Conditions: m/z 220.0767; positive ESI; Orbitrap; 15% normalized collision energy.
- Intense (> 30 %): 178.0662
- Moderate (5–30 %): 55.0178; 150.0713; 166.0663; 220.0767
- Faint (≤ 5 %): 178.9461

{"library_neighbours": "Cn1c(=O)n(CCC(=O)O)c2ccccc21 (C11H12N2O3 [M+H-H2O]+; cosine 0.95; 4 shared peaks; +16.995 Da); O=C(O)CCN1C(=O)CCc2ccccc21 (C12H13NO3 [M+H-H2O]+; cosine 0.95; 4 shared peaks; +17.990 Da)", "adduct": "[M+H-H2O]+", "candidate_formulas": "C9H17Cl2N3 (+0.1 ppm), C12H12FNO3 (-0.6 ppm), C8H11N7S (+1.4 ppm), C7H12F5NO2 (+4.9 ppm); 8 CHNOPSFCl formulas within 5 ppm", "formula": "C12H12FNO3", "fragments": "178.0662 C10H9FNO+; 166.0663 C9H9FNO+; 55.0178 C3H3O+", "smiles": "C1CC(=O)N(CCC(=O)O)c2ccc(F)cc21"}
